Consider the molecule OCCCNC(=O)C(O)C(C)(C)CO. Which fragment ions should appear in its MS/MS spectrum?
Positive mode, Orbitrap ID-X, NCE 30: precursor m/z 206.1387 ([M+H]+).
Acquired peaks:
mz=43.018 y=6.4 ion=C2H3O+, mz=58.065 y=23.8 ion=C3H8N+, mz=59.049 y=6.5 ion=C3H7O+, mz=69.070 y=6.0 ion=C5H9+, mz=74.024 y=16.3 ion=C2H4NO2+, mz=76.076 y=100.0 ion=C3H10NO+, mz=85.065 y=7.9 ion=C5H9O+, mz=95.049 y=6.8 ion=C6H7O+, mz=102.055 y=18.9 ion=C4H8NO2+, mz=170.118 y=11.4 ion=C9H16NO2+, mz=188.128 y=15.7 ion=C9H18NO3+, mz=206.139 y=6.2 ion=C9H20NO4+
